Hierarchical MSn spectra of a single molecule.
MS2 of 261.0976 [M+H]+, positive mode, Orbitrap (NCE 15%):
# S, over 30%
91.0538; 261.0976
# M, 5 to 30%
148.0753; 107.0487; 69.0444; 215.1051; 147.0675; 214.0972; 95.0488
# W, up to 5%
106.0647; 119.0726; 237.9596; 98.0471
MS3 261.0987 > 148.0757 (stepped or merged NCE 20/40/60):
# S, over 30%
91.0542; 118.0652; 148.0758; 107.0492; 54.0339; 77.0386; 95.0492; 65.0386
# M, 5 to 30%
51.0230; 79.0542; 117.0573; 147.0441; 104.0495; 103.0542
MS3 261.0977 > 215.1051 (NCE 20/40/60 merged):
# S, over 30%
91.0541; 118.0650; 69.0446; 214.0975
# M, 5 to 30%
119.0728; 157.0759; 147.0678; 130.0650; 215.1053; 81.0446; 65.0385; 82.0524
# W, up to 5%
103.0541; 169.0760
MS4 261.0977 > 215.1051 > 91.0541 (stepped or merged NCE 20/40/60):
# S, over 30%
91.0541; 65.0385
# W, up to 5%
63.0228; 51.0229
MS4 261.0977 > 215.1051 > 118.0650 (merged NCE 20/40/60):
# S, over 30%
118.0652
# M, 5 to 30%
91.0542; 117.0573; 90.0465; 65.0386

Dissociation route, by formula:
C12H13N4O3+ -(C3H3N3O2)-> C9H10NO+
C12H13N4O3+ -(NO2)-> C12H13N3O+ -(C5H6N3O)-> C7H7+
C12H13N4O3+ -(NO2)-> C12H13N3O+ -(C4H5N2O)-> C8H8N+
{"formula": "C12H12N4O3", "smiles": "O=C(Cn1ccnc1[N+](=O)[O-])NCc1ccccc1", "name": "Benznidazole"}
